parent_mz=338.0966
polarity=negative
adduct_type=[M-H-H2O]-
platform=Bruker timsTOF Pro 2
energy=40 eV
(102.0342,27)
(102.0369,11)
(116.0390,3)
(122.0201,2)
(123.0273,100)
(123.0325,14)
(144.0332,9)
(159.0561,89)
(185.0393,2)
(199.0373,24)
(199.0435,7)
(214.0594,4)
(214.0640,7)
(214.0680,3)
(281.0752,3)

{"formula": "C18H19N3O3S", "groups": "amide, benzene ring, thiophene", "smiles": "CNC(=O)c1ccccc1NC(=O)CNC(=O)c1cc2c(s1)CCC2", "name": "2-[2-({4H,5H,6H-cyclopenta[b]thiophen-2-yl}formamido)acetamido]-N-methylbenzamide"}
